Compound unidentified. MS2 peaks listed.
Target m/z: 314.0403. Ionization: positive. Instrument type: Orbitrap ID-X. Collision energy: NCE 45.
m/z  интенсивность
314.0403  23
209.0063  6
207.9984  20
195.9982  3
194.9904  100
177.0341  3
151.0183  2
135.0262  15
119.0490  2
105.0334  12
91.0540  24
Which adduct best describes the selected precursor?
[M+H]+
Proposed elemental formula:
C17H12ClNOS
Structural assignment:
C(Sc1ccnc2cc(Cl)ccc12)C(=O)c1ccccc1
